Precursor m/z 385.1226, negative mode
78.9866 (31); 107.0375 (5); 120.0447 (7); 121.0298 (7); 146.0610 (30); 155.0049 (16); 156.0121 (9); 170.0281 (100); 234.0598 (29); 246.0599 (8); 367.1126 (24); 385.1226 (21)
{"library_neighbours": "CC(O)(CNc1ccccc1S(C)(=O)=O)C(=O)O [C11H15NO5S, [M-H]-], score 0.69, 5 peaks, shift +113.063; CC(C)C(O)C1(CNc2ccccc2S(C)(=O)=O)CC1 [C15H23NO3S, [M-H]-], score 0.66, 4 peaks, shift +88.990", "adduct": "[M-H]-", "formula": "C20H22N2O4S", "precursor_ion": "C20H21N2O4S-", "neutral_losses": "H2O (water) to 367.1126", "smiles": "CS(=O)(=O)c1ccccc1NC(=O)C1CCCN(C(=O)c2ccccc2)C1", "instrument": "Bruker timsTOF Pro 2", "collision_energy": "40 eV", "ccs": "190.1"}
